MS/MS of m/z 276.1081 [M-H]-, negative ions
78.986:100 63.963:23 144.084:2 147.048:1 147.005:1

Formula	C12H20FNO3S
Fragments	78.986 CH3O2S-; 63.963 O2S-
Smiles	O=C(CS(=O)(=O)C1CCCC1)NC1CC(CF)C1
Instrument	Bruker timsTOF Pro 2
Collision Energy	40 eV
Ccs	165.7
